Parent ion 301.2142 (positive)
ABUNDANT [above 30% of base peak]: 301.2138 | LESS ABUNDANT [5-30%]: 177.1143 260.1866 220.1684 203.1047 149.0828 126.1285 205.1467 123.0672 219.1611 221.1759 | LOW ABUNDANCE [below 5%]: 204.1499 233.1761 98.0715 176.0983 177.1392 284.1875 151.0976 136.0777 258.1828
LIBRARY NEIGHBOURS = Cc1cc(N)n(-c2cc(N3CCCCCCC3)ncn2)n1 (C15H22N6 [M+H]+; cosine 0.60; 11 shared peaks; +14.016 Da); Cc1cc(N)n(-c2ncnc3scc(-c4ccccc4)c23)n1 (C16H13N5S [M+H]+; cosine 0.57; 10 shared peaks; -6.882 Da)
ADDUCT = [M+H]+
FORMULA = C16H24N6
SMILES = n1(-c2cc(N3CCC(C(C)C)CC3)ncn2)nc(C)cc1N
INSTRUMENT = Bruker timsTOF Pro 2
COLLISION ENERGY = 40 eV
CCS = 178.3
